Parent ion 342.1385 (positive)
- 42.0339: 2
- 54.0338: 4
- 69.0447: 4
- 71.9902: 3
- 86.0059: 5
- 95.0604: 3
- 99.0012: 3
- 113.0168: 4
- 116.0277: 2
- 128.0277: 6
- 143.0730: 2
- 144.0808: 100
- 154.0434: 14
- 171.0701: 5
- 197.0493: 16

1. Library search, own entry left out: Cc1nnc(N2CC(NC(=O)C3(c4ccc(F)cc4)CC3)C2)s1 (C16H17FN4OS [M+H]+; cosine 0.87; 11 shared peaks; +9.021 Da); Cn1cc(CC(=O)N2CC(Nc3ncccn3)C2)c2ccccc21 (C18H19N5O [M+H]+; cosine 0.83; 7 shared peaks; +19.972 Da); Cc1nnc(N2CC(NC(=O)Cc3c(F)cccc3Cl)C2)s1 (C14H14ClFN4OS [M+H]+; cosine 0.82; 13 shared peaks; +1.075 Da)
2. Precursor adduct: [M+H]+
3. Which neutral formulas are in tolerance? C17H19N5OS (+0.6 ppm), C14H20FN5O2S (-2.8 ppm), C14H17F6N3 (-4.2 ppm), C11H22Cl2FN7 (+4.2 ppm); 26 CHNOPSFCl formulas within 5 ppm
4. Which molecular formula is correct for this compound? C17H19N5OS
5. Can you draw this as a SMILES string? c1c(CC(=O)NC2CN(c3nnc(C)s3)C2)c2ccccc2n1C
6. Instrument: Orbitrap ID-X
7. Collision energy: NCE 60%
